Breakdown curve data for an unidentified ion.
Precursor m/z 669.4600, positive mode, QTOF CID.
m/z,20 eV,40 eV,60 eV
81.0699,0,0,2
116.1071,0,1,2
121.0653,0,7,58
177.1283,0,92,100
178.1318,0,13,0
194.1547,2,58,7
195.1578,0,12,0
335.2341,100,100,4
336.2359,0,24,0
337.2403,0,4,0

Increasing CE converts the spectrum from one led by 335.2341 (C19H31N2O3+) to one led by 177.1283 (C12H17O+).
Question: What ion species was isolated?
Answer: [2M+H]+
Question: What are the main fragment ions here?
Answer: 335.2341 C19H31N2O3+; 194.1547 C12H20NO+; 177.1283 C12H17O+; 121.0653 C8H9O+
Question: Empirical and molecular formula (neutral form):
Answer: C19H30N2O3
Question: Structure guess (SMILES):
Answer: CC(C)COc1ccc(CCNC(=O)NC2CCC(O)CC2)cc1
